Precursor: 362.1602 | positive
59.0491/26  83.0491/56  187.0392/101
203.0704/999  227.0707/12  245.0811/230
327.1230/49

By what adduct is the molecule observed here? [M+NH4]+. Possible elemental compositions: C19H20O6 (+1.1 ppm), C13H26Cl2N2O4 (-1.7 ppm), C11H18FN8O2P (-3.1 ppm); 38 CHNOPSFCl formulas within 5 ppm. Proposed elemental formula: C19H20O6. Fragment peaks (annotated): 327.1230 C19H19O5+; 245.0811 C14H13O4+; 203.0704 C12H11O3+; 187.0392 C11H7O3+; 83.0491 C5H7O+. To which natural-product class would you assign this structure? Shikimates and Phenylpropanoids / Coumarins. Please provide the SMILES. CC=C(C)C(=O)OC1c2c(ccc3ccc(=O)oc23)OC(C)(C)C1O. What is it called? Qianhucoumarin A. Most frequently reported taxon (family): Apiaceae. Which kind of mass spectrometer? Orbitrap ID-X. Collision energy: NCE 20.
